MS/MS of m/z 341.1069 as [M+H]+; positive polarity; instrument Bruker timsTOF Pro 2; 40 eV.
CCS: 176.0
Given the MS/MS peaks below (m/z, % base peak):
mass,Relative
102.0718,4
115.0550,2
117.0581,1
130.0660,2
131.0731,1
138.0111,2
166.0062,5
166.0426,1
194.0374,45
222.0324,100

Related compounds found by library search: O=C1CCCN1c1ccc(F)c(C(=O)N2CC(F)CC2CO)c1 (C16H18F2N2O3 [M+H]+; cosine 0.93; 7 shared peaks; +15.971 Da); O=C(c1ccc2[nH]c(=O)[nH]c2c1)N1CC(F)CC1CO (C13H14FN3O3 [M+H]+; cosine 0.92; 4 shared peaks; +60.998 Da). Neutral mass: 340.0990. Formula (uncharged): C16H18ClFN2O3. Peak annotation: 102.0718 C5H9FN+. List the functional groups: amide, lactam, alcohol, benzene ring, pyrrolidine, aryl chloride. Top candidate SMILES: O=C1CCCN1c1ccc(Cl)c(C(=O)N2CC(F)CC2CO)c1.
